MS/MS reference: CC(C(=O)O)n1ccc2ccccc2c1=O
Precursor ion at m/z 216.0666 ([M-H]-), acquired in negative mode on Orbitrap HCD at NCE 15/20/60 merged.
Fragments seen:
172.0760(999) C11H10NO-|144.0451(278) C9H6NO-|216.0660(223) C12H10NO3-|157.0528(81) C10H7NO-|41.9981(47) CNO-|40.0189(39)|132.0451(25)
